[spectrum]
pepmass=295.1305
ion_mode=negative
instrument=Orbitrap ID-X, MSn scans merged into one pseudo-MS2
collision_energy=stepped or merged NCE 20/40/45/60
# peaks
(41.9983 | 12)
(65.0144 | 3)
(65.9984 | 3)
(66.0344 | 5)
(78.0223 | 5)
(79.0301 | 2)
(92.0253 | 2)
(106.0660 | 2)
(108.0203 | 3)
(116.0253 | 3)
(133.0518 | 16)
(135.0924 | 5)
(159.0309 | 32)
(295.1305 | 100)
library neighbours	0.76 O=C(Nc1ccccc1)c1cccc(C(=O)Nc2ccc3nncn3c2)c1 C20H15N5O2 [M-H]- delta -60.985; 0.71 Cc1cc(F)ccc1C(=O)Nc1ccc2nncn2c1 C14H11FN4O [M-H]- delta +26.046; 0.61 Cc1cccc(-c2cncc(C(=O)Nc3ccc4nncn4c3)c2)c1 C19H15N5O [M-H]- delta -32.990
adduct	[M-H]-
neutral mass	296.1386
formula	C15H16N6O
diagnostic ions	41.9983 = cyanate
smiles	Cn1nc2c(c1C(=O)Nc1ccc3ncnn3c1)CCCC2
